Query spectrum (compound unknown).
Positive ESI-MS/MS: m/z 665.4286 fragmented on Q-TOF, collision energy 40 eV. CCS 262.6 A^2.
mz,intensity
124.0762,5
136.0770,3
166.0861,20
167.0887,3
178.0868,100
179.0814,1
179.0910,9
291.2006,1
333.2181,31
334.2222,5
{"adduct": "[2M+H]+", "neutral_mass": "332.2100", "precursor_ion": "C38H57N4O6+", "fragments": "333.2181 C19H29N2O3+; 178.0868 C10H12NO2+; 166.0861 C9H12NO2+", "formula": "C19H28N2O3", "rdbe": "7", "groups": "amide; methoxy; benzene ring", "smiles": "COc1ccc(CNC(=O)CC2CCCCCC2)cc1NC(C)=O", "name": "2-cycloheptyl-N-[(3-acetamido-4-methoxyphenyl)methyl]acetamide"}
